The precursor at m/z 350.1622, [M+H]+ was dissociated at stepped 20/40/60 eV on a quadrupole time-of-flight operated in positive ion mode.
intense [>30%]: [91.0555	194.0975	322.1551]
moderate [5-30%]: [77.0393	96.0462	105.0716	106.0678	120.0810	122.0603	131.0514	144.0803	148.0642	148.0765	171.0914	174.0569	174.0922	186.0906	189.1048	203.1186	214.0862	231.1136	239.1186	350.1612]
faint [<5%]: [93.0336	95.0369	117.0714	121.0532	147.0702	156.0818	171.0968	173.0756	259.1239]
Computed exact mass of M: 349.1539
Report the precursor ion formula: C19H20N5O2+
Elemental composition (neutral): C19H19N5O2
Note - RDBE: 13
Annotated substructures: amide; lactam; benzene ring
Tentative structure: O=C(Cn1nnc2ccccc21)NC1CC(=O)N(Cc2ccccc2)C1
Structure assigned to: 2-(1H-1,2,3-benzotriazol-1-yl)-N-(1-benzyl-5-oxopyrrolidin-3-yl)acetamide
